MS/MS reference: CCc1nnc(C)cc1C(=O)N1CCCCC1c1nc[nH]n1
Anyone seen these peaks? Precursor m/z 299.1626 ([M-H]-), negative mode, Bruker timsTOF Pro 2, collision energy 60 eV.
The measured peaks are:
81.034 28 C5H5O-
107.049 100
108.057 10 C5H6N3-
118.041 46 C6H4N3-
120.056 6 C6H6N3-
132.057 13 C7H6N3-
134.072 48 C7H8N3-
177.078 15 C8H9N4O-
